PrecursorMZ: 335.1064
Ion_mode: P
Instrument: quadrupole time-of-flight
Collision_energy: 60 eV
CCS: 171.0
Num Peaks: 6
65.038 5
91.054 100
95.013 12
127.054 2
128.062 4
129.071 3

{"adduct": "[M+H]+", "formula": "C16H18N2O4S", "smiles": "O=C(c1ccoc1)N1CCN(S(=O)(=O)Cc2ccccc2)CC1"}
